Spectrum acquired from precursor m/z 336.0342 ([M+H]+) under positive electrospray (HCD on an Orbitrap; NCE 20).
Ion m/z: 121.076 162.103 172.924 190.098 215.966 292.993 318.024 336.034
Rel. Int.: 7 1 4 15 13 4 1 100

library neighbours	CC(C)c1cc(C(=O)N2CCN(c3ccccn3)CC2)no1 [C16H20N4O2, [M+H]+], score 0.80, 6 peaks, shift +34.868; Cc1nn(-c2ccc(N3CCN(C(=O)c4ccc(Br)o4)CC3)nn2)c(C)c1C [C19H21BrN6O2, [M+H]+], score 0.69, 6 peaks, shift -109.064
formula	C14H14BrN3O2
fragments	292.993 C12H10BrN2O2+; 215.966 C7H7BrNO2+; 190.098 C10H12N3O+; 172.924 C5H2BrO2+; 121.076 C7H9N2+
rdbe	9
groups	amide; pyridine; piperazine; furan; aryl bromide
smiles	n1ccccc1N1CCN(C(=O)c2ccc(Br)o2)CC1
